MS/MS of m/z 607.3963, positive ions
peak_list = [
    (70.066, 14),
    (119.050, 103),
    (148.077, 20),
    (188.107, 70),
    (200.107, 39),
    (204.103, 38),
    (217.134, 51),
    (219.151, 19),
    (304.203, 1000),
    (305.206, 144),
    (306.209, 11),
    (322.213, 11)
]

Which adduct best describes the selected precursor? [2M+H]+. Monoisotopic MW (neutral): 303.1947. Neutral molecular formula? C17H25N3O2. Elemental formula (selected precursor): C34H51N6O4+. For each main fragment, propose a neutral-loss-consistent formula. 304.203 C17H26N3O2+, 217.134 C13H17N2O+, 200.107 C13H14NO+, 188.107 C12H14NO+, 119.050 C8H7O+. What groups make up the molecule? amide; primary amine; tertiary amine; benzene ring; morpholine; pyrrolidine. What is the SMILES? NCC1CCN(C(=O)c2cccc(CN3CCOCC3)c2)C1. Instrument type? Bruker timsTOF Pro 2. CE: stepped 20/40/60 eV. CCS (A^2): 243.9.
